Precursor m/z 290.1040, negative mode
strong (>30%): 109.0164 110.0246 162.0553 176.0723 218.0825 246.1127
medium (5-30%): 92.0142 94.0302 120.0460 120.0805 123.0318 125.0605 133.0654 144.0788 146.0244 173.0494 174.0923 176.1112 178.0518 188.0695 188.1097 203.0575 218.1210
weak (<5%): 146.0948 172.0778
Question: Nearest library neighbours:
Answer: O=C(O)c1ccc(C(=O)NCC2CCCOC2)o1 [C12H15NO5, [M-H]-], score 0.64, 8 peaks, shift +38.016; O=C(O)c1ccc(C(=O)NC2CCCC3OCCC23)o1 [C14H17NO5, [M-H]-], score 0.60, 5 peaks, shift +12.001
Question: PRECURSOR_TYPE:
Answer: [M-H]-
Question: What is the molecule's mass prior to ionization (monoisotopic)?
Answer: 291.1107
Question: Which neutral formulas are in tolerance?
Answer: C12H18FNO6 (-1.9 ppm), C15H17NO5 (+2.1 ppm), C8H20ClF2N5S (+5.8 ppm); 28 CHNOPSFCl formulas within 10 ppm
Question: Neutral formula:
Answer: C15H17NO5
Question: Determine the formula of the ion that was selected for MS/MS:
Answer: C15H16NO5-
Question: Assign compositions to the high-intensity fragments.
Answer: 246.1127 C14H16NO3-; 218.0825 C12H12NO3-; 178.0518 C9H8NO3-; 176.0723 C10H10NO2-; 162.0553 C9H8NO2-; 133.0654 C9H9O-; 110.0246 C5H4NO2-; 94.0302 C5H4NO-
Question: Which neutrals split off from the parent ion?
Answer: CO2 (carbon dioxide) to 246.1127
Question: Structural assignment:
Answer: O=C(O)c1ccc(C(=O)NC2C3CCOC3C23CCC3)o1
Question: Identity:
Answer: 5-({4-oxaspiro[bicyclo[3.2.0]heptane-6,1'-cyclobutan]-7-yl}carbamoyl)furan-2-carboxylic acid
Question: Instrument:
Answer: Bruker timsTOF Pro 2
Question: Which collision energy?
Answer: 40 eV
Question: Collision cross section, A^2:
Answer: 176.9
